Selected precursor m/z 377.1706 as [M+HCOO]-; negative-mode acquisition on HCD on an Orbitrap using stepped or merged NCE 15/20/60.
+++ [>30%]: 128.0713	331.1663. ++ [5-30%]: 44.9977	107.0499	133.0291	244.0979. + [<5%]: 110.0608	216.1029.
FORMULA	C18H24N2O4
PRECURSOR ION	C19H25N2O6-
RDBE	8
SMILES	O=C(Cc1cccc(O)c1)N1CCC(C(=O)N2CCOCC2)CC1
